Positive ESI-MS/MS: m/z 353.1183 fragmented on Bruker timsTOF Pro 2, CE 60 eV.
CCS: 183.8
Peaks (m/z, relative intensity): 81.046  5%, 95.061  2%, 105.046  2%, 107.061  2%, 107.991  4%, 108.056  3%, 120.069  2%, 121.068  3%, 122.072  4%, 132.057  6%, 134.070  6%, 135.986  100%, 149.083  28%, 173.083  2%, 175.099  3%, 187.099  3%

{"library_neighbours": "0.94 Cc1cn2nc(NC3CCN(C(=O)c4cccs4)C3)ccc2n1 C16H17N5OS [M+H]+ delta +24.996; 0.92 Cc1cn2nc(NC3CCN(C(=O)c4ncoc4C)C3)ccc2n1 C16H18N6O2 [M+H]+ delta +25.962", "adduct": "[M+H]+", "candidate_formulas": "C19H19F3OS (+0.4 ppm), C17H16N6OS (+1.1 ppm), C11H18F2N6O3S (-5.4 ppm), C21H18ClFN2 (-9.2 ppm), C18H21ClO5 (+9.3 ppm); 103 CHNOPSFCl formulas within 10 ppm", "formula": "C17H16N6OS", "precursor_ion": "C17H17N6OS+", "fragments": "149.083 C7H9N4+, 135.986 C6H2NOS+, 134.070 C7H8N3+", "smiles": "Cc1cn2nc(NC3CCN(C(=O)c4sccc4C#N)C3)ccc2n1"}
